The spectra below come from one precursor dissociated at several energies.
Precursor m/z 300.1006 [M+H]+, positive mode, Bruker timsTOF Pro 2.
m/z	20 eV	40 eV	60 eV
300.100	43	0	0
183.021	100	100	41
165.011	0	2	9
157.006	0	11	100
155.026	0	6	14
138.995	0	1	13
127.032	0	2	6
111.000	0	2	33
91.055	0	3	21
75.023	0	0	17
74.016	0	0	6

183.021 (C9H8ClO2+) is most intense at low collision energy but is overtaken by 157.006 (C7H6ClO2+) at high collision energy.
Top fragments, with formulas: 183.021 C9H8ClO2+, 157.006 C7H6ClO2+, 155.026 C8H8ClO+, 138.995 C7H4ClO+, 111.000 C6H4Cl+, 91.055 C7H7+, 75.023 C6H3+
Assigned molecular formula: C14H18ClNO4
Structure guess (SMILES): OCC1CN(Cc2cc3c(cc2Cl)OCCO3)CC1O
Molecule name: 1-[(7-chloro-2,3-dihydro-1,4-benzodioxin-6-yl)methyl]-4-(hydroxymethyl)pyrrolidin-3-ol
